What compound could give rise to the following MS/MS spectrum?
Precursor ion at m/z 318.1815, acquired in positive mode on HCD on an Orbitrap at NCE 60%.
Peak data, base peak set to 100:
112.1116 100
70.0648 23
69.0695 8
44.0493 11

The [M+H]+ assignment implies a neutral mass of 318.1815 - 1.0073 = 317.1742 Da.
Against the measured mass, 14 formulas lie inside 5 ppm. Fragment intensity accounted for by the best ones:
C17H23N3O3 +0.9 ppm, 100%
C10H23N9OS -1.3 ppm, 100%
C15H25F2N3S +1.6 ppm, 100%
Parsimony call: C17H23N3O3 (+0.9 ppm, RDBE 8) beats C10H23N9OS, which covers the fragments equally but needs more heteroatom kinds.
So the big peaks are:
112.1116 C7H14N+, loss of C10H10N2O3
70.0648 C4H8N+, loss of C13H16N2O3
69.0695 C5H9+, loss of C12H15N3O3
44.0493 C2H6N+, loss of C15H18N2O3
Give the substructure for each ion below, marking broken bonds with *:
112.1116 *CN1CCC(C)CC1
The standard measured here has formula C17H23N3O3 and structure COc1ccc(-c2noc(CN3CCC(C)CC3)n2)cc1OC.
